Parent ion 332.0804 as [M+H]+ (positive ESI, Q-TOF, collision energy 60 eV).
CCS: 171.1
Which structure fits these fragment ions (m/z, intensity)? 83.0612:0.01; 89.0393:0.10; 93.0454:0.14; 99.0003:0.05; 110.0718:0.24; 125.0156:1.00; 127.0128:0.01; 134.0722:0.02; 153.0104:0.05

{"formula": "C16H14ClN3O3", "smiles": "CC(=O)Nc1cccnc1NC(=O)C1COc2ccc(Cl)cc21"}
